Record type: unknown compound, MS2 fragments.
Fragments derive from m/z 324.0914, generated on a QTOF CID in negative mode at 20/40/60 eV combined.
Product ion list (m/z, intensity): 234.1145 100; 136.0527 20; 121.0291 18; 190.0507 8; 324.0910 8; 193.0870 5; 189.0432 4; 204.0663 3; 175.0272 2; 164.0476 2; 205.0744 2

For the [M-H]- case the neutral comes to 324.0914 + 1.0073 = 325.0987 Da.
Note: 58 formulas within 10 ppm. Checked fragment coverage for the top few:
C15H19NO5S +0.9 ppm, 100%
C14H17FN3O3P -1.5 ppm, 100%
C9H20N5O4PS +4.0 ppm, 100%
Rather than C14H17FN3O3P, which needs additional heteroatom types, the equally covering C15H19NO5S is selected (+0.9 ppm, RDBE 7).
Which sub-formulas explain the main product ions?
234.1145 C13H16NO3-, loss of C2H2O2S
190.0507 C10H8NO3-, loss of C5H10O2S
189.0432 C10H7NO3-, loss of C5H11O2S
136.0527 C8H8O2-, loss of C7H10NO3S
121.0291 C7H5O2-, loss of C8H13NO3S
Fragment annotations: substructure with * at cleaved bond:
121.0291 *Oc1ccc(*)cc1OC
Verdict: CCOc1ccc(C(=O)NC2(C(=O)O)CCSC2)cc1OC (formula C15H19NO5S).
